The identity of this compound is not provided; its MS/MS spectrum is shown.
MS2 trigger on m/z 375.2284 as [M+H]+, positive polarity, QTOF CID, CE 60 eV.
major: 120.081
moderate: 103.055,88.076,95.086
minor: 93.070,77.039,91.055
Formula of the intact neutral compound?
C21H30N2O4
SMILES:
O=C(NC(Cc1ccccc1)C(=O)N1CCOCC1)C(O)C1CCCCC1
